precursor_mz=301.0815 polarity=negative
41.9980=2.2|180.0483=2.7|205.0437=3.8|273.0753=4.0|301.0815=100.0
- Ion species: [M-H]-
- MONOISOTOPIC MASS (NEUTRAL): 302.0889
- Elemental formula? C16H15FN2OS
- Identify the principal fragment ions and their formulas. 205.0437 C10H9N2OS-
- Which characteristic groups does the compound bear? amide, benzene ring, thiophene, aryl fluoride
- Which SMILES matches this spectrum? O=C(NN=Cc1cccc(F)c1)c1csc2c1CCCC2
- Instrument: Orbitrap ID-X
- Which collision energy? NCE 20
